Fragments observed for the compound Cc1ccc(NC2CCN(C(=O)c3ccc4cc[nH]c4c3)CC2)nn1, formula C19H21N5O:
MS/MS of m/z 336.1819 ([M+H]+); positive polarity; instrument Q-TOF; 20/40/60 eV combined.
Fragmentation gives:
m/z	Abund	annotation
89.039	0.050
116.050	0.474	C8H6N+
144.045	1.000	C9H6NO+
193.145	0.025	C10H17N4+
336.182	0.197	C19H22N5O+
